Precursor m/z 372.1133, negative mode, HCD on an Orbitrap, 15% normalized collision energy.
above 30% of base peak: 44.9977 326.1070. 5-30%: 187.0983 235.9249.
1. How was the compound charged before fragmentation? [M+HCOO]-
2. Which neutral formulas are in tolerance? C15H19ClFN3O2 (+0.3 ppm), C16H17N5OS (-0.9 ppm), C13H23F2NO2S2 (+3.9 ppm); 24 CHNOPSFCl formulas within 5 ppm
3. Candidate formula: C16H17N5OS
4. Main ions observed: 326.1070 C16H16N5OS-, 187.0983 C10H11N4-
5. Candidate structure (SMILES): Cc1cc2ncc3c(n2n1)CCN(C(=O)NCc1cccs1)C3
